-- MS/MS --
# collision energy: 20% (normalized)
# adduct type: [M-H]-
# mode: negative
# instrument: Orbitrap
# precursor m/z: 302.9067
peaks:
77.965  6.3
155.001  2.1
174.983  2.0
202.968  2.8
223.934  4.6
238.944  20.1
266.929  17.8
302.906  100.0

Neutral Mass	303.9146
Candidate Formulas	C8H2ClF4O2PS (+0.7 ppm), C6H6Cl2N2O4S2 (-2.1 ppm), C5HCl2F2N4O3P (+2.8 ppm), C5H4Cl2FN4O2PS (-4.6 ppm); 12 CHNOPSFCl formulas within 5 ppm
Formula	C6H6Cl2N2O4S2
Fragments	266.929 C6H4ClN2O4S2-; 223.934 C6H4Cl2NO2S-; 77.965 NO2S-
Groups	sulfonamide; benzene ring; aryl chloride
Smiles	c1(S(N)(=O)=O)cc(S(N)(=O)=O)cc(Cl)c1Cl
Name	dichlorphenamide
